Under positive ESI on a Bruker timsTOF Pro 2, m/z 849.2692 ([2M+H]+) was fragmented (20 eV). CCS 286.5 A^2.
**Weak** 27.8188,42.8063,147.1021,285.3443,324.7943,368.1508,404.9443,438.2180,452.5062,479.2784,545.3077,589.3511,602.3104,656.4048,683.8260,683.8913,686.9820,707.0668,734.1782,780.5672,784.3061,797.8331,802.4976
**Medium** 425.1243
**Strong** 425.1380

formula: C20H20N6O3S
precursor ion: C40H41N12O6S2+
groups: amide, tertiary amine, sulfonamide, benzene ring, piperazine
smiles: CN1CCN(C(=O)c2nc3n(n2)-c2ccccc2S(=O)(=O)N3)C(c2ccccc2)C1
